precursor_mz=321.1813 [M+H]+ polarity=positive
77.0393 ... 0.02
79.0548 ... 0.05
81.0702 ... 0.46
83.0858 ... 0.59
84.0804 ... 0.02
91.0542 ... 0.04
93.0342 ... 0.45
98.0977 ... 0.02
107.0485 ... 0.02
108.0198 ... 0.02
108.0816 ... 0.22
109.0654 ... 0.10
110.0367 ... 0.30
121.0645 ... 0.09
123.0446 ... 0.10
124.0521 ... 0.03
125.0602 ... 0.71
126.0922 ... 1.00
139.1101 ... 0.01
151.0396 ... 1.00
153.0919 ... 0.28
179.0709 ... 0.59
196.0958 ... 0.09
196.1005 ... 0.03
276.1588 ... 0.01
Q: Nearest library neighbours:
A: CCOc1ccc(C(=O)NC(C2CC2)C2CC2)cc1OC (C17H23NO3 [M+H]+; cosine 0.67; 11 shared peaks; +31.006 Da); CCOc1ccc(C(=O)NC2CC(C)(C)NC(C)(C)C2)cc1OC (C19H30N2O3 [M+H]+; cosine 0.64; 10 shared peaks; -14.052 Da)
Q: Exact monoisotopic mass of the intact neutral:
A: 320.1736
Q: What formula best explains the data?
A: C17H24N2O4
Q: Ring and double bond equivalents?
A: 7
Q: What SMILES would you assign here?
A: CCOc1ccc(C(=O)NC2CCC(C(N)=O)CC2)cc1OC
Q: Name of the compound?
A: N-(4-carbamoylcyclohexyl)-4-ethoxy-3-methoxybenzamide
Q: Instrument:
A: Bruker timsTOF Pro 2
Q: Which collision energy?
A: 40 eV
Q: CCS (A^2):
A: 186.6
